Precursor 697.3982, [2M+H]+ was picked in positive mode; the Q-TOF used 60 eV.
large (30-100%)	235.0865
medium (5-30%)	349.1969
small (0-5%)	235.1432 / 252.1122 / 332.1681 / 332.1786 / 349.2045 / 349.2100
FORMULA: C21H24N4O
SMILES: Cc1nc2cc(C(=O)N3CCCC(N)C3C)ccc2n1-c1ccccc1
NAME: rac-(2R,3R)-2-methyl-1-(2-methyl-1-phenyl-1H-1,3-benzodiazole-5-carbonyl)piperidin-3-amine
